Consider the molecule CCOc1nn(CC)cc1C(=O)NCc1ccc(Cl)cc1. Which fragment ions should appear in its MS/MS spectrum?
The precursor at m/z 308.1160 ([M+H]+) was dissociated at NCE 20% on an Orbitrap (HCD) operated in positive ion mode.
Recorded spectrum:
strong (>30%): 167.081 [C8H11N2O2+] 308.116 [C15H19ClN3O2+]
medium (5-30%): 125.015 [C7H6Cl+] 139.050 [C6H7N2O2+] 280.085 [C13H15ClN3O2+]
weak (<5%): 155.049
